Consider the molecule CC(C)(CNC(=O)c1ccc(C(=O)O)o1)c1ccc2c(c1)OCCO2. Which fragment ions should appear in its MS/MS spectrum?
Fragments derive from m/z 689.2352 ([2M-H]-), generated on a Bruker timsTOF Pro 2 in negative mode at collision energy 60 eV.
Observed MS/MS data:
110.024 = 8 / 123.032 = 5
177.092 = 7 / 189.092 = 3
232.097 = 5 / 272.093 = 2
274.108 = 18 / 300.124 = 100
CCS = 259.4
